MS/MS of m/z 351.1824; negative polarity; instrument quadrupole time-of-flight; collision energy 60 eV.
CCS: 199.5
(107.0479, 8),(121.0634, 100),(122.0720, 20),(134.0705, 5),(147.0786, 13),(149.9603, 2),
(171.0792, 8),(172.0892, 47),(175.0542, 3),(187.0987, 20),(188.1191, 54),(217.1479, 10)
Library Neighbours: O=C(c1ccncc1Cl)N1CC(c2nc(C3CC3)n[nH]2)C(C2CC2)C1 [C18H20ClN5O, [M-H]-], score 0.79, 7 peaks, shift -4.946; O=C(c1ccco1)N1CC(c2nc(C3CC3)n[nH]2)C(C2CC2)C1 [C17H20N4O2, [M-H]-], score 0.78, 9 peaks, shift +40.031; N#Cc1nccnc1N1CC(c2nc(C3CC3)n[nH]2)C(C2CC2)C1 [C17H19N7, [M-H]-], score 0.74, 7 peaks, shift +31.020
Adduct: [M-H]-
Candidate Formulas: C20H24N4O2 (-0.7 ppm), C13H29FN6S2 (+5.0 ppm), C14H29ClN4O4 (+5.5 ppm), C16H20N10 (+6.9 ppm), C12H29ClN8S (-7.9 ppm); 36 CHNOPSFCl formulas within 10 ppm
Formula: C20H24N4O2
Name: {4-[(3R,4R)-3-cyclopropyl-4-(3-cyclopropyl-1H-1,2,4-triazol-5-yl)pyrrolidine-1-carbonyl]phenyl}methanol
Smiles: O=C(c1ccc(CO)cc1)N1CC(c2nc(C3CC3)n[nH]2)C(C2CC2)C1
